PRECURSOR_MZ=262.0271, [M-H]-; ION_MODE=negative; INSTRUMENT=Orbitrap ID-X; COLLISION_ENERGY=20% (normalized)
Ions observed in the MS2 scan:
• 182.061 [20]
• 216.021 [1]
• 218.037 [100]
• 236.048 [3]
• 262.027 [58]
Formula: C13H10ClNO3
Smiles: O=C(O)c1ccc(=O)n(Cc2ccccc2Cl)c1
